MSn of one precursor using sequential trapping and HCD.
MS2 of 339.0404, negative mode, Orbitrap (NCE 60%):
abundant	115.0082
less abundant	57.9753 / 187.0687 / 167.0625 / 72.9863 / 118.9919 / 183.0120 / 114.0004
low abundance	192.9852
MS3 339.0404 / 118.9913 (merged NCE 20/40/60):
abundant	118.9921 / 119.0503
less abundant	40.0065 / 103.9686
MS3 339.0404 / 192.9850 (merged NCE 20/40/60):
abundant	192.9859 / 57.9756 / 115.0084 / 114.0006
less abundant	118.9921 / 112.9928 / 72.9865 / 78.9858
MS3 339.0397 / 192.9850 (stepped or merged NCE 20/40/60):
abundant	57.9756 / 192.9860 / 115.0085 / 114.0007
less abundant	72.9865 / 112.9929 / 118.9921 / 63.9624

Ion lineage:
C10H13F2N4O3S2-, minus C7H8F2O gives C3H5N4O2S2-
C10H13F2N4O3S2-, minus C7H8F2O gives C3H5N4O2S2-
What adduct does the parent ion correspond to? [M-H]-. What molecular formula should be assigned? C10H14F2N4O3S2. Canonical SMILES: C1CCC(C(=O)Nc2nnc(NS(C)(=O)=O)s2)CC1(F)F.
